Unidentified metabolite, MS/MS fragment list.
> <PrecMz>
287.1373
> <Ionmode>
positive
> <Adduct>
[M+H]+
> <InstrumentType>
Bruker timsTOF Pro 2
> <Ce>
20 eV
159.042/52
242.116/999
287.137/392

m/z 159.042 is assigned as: C8H6F3+. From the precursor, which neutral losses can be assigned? CH3NO (formamide (or NH3 + CO)) to 242.116. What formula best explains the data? C14H17F3N2O. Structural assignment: NC(=O)C1CCCCN1Cc1ccccc1C(F)(F)F.
